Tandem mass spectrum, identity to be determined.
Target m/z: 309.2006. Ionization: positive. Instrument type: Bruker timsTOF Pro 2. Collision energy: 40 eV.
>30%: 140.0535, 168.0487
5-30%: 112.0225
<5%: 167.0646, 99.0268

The [M+H]+ assignment implies a neutral mass of 309.2006 - 1.0073 = 308.1933 Da.
Within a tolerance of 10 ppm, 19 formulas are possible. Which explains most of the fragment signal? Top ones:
C17H28N2OS +3.5 ppm, 100%
C9H24N8O4 +4.1 ppm, 34%
C10H25FN8S +8.5 ppm, 66%
Alternative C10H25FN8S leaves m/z 168.0487 unexplained; C17H28N2OS annotates it as C8H10NOS+.
C17H28N2OS accounts for the largest share of fragment intensity and is selected (+3.5 ppm, RDBE 5).
Which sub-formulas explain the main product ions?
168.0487 C8H10NOS+, loss of C9H19N
167.0646 C8H11N2S+, loss of C9H18O
140.0535 C7H10NS+, loss of C10H19NO
112.0225 C5H6NS+, loss of C12H23NO
The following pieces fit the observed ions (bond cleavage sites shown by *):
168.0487 *C(=O)CCCc1csc(C)n1
140.0535 *CCCc1csc(C)n1
112.0225 *Cc1csc(C)n1
So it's Cc1nc(CCCC(=O)NC2CCC(C(C)C)CC2)cs1, which fits C17H28N2OS.
